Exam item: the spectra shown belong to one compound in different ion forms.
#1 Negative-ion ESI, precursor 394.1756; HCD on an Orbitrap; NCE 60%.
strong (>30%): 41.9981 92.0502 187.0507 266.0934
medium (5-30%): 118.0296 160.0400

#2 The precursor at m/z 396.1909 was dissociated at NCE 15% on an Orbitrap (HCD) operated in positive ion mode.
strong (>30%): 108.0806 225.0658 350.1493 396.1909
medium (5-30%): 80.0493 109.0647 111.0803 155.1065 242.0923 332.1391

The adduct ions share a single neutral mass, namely 395.1829 from 394.1756 as [M-H]-; 395.1836 from 396.1909 as [M+H]+.
Empirical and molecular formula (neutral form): C22H25N3O4
Write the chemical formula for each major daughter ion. from the [M-H]- precursor, 266.0934 C15H12N3O2-; 187.0507 C10H7N2O2-; 160.0400 C9H6NO2-; 92.0502 C6H6N-; 41.9981 CNO-
Output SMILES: CCOC1CC(NC(=O)c2cccc(NC(=O)c3cccnc3)c2)C12CCCO2
